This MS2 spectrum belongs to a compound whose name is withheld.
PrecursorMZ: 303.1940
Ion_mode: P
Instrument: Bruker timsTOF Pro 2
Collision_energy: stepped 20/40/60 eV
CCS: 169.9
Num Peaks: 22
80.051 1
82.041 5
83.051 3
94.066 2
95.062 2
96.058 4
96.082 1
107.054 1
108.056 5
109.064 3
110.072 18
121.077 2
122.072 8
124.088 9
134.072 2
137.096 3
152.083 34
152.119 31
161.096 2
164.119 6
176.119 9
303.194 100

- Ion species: [M+H]+
- Which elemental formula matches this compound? C15H22N6O
- Which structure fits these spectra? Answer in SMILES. CN(CC1OCCC1c1ncn[nH]1)c1nc(C)cc(CC)n1
